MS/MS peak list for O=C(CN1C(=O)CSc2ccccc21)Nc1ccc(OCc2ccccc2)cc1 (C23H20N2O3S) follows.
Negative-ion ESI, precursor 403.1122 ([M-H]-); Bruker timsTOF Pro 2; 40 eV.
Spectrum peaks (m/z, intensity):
| m/z | rel. int. | ion |
|---|---|---|
| 106.029 | 3 | C6H4NO- |
| 107.037 | 8 | C6H5NO- |
| 134.024 | 100 | C7H4NO2- |
| 164.018 | 5 | C8H6NOS- |
| 312.055 | 5 |  |
CCS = 219.6
